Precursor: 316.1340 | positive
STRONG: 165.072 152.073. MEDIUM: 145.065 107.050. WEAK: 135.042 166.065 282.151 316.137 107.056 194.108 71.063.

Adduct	[M+H]+
Candidate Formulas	C11H26NO5PS (-0.7 ppm), C18H18FNO3 (-1.1 ppm), C10H20ClF2N5O2 (-2.0 ppm); 42 CHNOPSFCl formulas within 10 ppm
Formula	C18H18FNO3
Fragments	135.042 C8H7O2+
Groups	amide; phenol; benzene ring; aryl fluoride
Smiles	O=C(Cc1cccc(O)c1)NC1CCCOc2c(F)cccc21
Name	N-(9-fluoro-2,3,4,5-tetrahydro-1-benzoxepin-5-yl)-2-(3-hydroxyphenyl)acetamide
Instrument	Bruker timsTOF Pro 2
Collision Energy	20 eV
Ccs	172.5
